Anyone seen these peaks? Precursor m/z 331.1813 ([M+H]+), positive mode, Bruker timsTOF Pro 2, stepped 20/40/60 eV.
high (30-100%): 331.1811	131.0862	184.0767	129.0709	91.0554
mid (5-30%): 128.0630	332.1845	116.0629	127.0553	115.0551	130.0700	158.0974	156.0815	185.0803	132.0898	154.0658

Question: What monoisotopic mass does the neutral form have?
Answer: 330.1732
Question: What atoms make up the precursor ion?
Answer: C22H23N2O+
Question: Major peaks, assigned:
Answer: 184.0767 C12H10NO+, 131.0862 C10H11+, 129.0709 C10H9+, 128.0630 C10H8+, 127.0553 C10H7+, 116.0629 C9H8+, 115.0551 C9H7+, 91.0554 C7H7+
Question: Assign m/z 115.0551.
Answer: C9H7+
Question: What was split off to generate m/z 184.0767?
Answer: C10H13N
Question: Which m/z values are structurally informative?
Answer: 91.0554 = benzyl/tropylium
Question: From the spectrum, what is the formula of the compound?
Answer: C22H22N2O
Question: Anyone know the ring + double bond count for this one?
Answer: 13
Question: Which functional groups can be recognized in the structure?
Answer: amide; benzene ring; indole
Question: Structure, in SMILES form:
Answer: O=C(c1cc2c(C3CC3)cccc2[nH]1)N1CC(Cc2ccccc2)C1
